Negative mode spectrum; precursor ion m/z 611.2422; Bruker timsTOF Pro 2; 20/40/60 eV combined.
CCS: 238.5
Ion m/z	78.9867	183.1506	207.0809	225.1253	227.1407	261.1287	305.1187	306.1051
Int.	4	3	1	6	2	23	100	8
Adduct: [2M-H]-
Formula: C12H22N2O5S
Rdbe: 3
Groups: carboxylic acid; amide; sulfonamide; pyrrolidine
Smiles: CCC(C)C(NS(C)(=O)=O)C(=O)N1CCC(C(=O)O)C1
